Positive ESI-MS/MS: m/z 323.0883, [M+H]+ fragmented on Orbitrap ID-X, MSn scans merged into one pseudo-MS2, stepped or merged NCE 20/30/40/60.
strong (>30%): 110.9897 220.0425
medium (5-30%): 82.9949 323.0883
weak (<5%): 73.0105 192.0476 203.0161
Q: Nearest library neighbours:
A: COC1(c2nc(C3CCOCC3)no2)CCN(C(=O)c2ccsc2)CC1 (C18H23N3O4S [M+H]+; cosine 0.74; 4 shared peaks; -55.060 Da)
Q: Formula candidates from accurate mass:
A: C15H18N2O2S2 (+0.2 ppm), C15H10N6O3 (-1.3 ppm), C10H21F2O5PS (-1.6 ppm); 45 CHNOPSFCl formulas within 5 ppm
Q: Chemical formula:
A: C15H18N2O2S2
Q: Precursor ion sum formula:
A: C15H19N2O2S2+
Q: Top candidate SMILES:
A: O=C(NCC(c1ccoc1)N1CCSCC1)c1ccsc1
